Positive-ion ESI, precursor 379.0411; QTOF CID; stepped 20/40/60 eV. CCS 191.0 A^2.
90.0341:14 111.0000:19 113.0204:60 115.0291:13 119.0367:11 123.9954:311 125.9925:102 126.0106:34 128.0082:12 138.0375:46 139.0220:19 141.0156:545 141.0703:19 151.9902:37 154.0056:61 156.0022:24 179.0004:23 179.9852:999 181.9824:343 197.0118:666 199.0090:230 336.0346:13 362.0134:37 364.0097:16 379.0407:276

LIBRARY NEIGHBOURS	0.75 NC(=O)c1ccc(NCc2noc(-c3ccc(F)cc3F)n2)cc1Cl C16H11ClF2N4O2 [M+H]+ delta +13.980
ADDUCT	[M+H]+
FORMULA	C16H9ClF2N4O3
FRAGMENTS	179.9852 C8H3ClNO2+, 154.0056 C7H5ClNO+, 113.0204 C6H3F2+
SMILES	NC(=O)c1ccc(NC(=O)c2noc(-c3cc(F)ccc3F)n2)cc1Cl
